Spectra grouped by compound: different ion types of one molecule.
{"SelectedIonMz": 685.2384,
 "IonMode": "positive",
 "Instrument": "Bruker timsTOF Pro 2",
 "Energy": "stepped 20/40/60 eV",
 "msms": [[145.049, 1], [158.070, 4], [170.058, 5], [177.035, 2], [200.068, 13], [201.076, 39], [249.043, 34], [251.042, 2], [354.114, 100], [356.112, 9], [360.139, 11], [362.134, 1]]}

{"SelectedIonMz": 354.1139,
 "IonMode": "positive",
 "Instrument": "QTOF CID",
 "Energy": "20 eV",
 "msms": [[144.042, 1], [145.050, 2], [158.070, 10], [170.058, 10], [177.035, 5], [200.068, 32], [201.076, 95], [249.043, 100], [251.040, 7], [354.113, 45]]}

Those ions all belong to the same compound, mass 331.1246 from 685.2384 as [2M+Na]+; 331.1247 from 354.1139 as [M+Na]+.
Formula	C18H21NO3S
Fragments	from the [2M+Na]+ precursor, 354.114 C18H21NNaO3S+; 200.068 C10H11NNaO2+; 170.058 C9H9NNaO+
Smiles	COc1ccccc1NC(=O)C(C)S(=O)Cc1cccc(C)c1
